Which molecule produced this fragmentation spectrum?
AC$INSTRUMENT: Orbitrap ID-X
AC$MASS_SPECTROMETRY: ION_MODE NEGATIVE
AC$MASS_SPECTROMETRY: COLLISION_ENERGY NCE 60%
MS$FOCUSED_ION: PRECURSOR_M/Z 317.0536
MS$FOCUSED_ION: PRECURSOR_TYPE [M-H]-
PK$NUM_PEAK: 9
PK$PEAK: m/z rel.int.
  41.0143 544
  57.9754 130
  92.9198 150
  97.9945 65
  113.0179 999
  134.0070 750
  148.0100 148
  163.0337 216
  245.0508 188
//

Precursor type [M-H]-; M(neutral) = 317.0536 + 1.0073 = 318.0609 Da.
Within 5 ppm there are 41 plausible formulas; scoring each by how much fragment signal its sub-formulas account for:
C14H14N4OS2 -0.1 ppm, 95%
C11H12F2N4O3S +3.3 ppm, 95%
C11H15FN4O2S2 -3.7 ppm, 89%
C9H9F3N8S -4.5 ppm, 89%
Candidate C14H14N4OS2 preferred (-0.1 ppm, RDBE 10); candidates such as C11H12F2N4O3S achieve the same coverage only with more heteroatom kinds.
Explained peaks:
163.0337 C8H7N2S-, loss of C6H6N2OS
148.0100 C7H4N2S-, loss of C7H9N2OS
134.0070 C7H4NS-, loss of C7H9N3OS
113.0179 C4H5N2S-, loss of C10H8N2OS
97.9945 C3H2N2S-, loss of C11H11N2OS
Everything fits Cc1csc(NC(=O)CN(C)c2nc3ccccc3s2)n1, a C14H14N4OS2 molecule.
